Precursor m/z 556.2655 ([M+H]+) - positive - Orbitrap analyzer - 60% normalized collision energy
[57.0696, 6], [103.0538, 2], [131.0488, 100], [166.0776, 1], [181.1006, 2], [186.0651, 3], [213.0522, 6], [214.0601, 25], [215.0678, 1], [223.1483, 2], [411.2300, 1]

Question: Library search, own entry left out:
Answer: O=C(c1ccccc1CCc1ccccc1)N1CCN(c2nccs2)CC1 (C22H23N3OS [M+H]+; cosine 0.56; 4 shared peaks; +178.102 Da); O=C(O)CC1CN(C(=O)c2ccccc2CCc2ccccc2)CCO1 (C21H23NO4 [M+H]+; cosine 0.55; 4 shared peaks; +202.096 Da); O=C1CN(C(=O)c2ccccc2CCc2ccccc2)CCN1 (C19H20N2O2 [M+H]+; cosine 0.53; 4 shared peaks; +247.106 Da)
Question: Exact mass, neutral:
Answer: 555.2596
Question: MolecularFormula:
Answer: C32H36F3NO4
Question: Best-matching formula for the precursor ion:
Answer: C32H37F3NO4+
Question: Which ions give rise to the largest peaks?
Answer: 214.0601 C11H9F3O+; 213.0522 C11H8F3O+; 131.0488 C9H7O+
Question: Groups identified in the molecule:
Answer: carboxylic acid, amide, benzene ring, trifluoromethyl
Question: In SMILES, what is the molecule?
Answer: Cc1cc(OC(CCC(F)(F)F)c2ccc(C(=O)NCCC(=O)O)cc2)cc(C)c1-c1ccc(C(C)(C)C)cc1
Question: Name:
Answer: Adomeglivant
